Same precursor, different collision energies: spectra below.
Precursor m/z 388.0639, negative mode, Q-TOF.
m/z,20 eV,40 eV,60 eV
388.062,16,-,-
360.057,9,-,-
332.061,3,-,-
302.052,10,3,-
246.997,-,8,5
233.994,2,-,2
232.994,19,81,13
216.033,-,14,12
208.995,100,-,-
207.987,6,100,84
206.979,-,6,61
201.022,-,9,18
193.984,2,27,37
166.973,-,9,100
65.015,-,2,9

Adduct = [M-H]-
Fragments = 208.995 C9H6ClN2S-, 206.979 C9H4ClN2S-, 193.984 C9H5ClNS-
Formula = C17H16ClN5O2S
Smiles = CC1(Cn2cc(C(=O)Nc3nc(-c4ccc(Cl)cc4)cs3)nn2)COC1
